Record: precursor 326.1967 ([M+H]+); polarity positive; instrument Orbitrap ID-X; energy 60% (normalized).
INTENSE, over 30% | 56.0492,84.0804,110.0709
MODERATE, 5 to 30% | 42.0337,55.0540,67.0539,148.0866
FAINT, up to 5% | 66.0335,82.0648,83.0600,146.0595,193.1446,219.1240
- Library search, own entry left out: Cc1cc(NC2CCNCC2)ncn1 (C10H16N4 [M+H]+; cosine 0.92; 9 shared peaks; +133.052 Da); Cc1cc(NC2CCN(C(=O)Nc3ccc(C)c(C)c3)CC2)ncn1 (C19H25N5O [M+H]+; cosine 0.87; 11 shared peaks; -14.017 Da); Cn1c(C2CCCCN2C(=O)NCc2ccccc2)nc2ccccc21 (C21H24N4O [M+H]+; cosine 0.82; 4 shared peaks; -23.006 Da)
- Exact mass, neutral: 325.1903
- Formula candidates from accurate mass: C18H31NS2 (-1.1 ppm), C18H23N5O (-2.6 ppm), C10H25ClFN9 (-3.5 ppm), C15H32FNOS2 (-4.6 ppm); 11 CHNOPSFCl formulas within 5 ppm
- MolecularFormula: C18H23N5O
- Assign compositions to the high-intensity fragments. 110.0709 C5H8N3+; 84.0804 C5H10N+; 67.0539 C5H7+; 56.0492 C3H6N+; 55.0540 C4H7+
- What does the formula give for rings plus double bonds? 10
- Write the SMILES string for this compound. Cc1ccccc1NC(=O)N1CCC(N(C)c2ccncn2)CC1
